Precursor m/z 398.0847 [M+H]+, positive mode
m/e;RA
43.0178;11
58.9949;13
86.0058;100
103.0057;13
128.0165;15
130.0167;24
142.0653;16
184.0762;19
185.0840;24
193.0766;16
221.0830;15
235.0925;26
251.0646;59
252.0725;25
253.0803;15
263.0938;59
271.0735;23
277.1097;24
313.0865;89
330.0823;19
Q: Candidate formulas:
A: C11H18Cl2FN9S (+1.8 ppm), C19H18F3NOS2 (-1.9 ppm), C13H15ClF3N5O4 (+2.4 ppm), C19H16ClN5OS (+2.6 ppm), C12H15F3N5O5P (+2.9 ppm); 92 CHNOPSFCl formulas within 5 ppm
Q: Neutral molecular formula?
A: C19H16ClN5OS
Q: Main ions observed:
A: 313.0865 C16H14ClN4O+, 251.0646 C15H11N2S+, 86.0058 C3H4NS+
Q: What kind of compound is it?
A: Organonitrogen compounds / Amines
Q: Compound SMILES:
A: CC(O)(C#Cc1ccc2c(c1)N(c1nc(N)ncc1Cl)CC2)c1nccs1
Q: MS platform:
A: Orbitrap ID-X
Q: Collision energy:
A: NCE 60
